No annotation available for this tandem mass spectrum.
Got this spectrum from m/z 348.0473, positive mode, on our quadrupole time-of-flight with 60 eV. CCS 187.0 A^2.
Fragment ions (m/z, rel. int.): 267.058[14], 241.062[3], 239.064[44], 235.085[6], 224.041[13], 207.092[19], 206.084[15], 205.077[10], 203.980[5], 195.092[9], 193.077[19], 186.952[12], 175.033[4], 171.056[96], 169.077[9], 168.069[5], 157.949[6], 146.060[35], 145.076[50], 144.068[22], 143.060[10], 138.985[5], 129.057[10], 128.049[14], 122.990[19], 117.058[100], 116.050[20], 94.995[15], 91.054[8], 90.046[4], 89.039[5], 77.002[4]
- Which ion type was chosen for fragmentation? [M+H]+
- Formula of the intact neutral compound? C15H13N3O3S2
- Any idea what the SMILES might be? Cc1cc(S(N)(=O)=O)sc1C(=O)Nc1ccc2ncccc2c1
